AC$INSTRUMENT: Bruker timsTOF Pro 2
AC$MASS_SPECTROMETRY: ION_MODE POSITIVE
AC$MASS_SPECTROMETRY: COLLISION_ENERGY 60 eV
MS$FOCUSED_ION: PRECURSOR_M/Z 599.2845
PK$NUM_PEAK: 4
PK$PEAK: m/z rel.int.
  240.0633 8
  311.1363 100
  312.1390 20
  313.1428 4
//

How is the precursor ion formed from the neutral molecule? [2M+Na]+
Formula: C16H20N2O3
Which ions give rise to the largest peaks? 311.1363 C16H20N2NaO3+; 240.0633 C12H11NNaO3+
Output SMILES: c1cccc(C(=O)N2CCCC2)c1NC(=O)C1CCCO1
Structure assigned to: N-[2-(pyrrolidine-1-carbonyl)phenyl]oxolane-2-carboxamide
